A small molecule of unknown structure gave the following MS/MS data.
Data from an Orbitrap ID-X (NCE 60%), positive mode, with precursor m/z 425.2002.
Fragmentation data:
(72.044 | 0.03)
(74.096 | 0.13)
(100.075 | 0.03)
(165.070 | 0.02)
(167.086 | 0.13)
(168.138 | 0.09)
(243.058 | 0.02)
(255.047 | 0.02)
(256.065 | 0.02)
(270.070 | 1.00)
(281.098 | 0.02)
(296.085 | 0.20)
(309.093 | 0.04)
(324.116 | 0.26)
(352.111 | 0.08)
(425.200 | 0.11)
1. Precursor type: [M+H]+
2. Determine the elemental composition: C23H28N4O2S
3. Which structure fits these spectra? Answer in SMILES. CCN(CC)C(=O)C1CCN(c2nc3ccc(-c4cccc(OC)c4)nc3s2)CC1
4. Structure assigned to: N,N-DIETHYL-1-[5-(3-METHOXYPHENYL)-[1,3]THIAZOLO[5,4-B]PYRIDIN-2-YL]PIPERIDINE-4-CARBOXAMIDE
